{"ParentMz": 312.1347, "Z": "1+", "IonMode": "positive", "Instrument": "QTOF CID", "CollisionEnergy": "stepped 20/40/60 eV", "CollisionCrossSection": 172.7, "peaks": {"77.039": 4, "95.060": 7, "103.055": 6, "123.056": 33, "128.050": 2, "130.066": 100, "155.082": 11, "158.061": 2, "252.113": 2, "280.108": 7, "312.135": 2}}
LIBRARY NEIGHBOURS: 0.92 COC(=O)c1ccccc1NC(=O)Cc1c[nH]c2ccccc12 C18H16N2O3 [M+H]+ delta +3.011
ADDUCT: [M+H]+
FORMULA: C17H17N3O3
FRAGMENTS: 280.108 C16H14N3O2+; 155.082 C7H11N2O2+; 130.066 C9H8N+; 123.056 C6H7N2O+; 95.060 C5H7N2+
DIAGNOSTIC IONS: 130.066 = indolylmethyl (quinolinium); 77.039 = phenyl
SMILES: c12ccccc1[nH]cc2CC(=O)Nc1cc(C)[nH]c1C(=O)OC
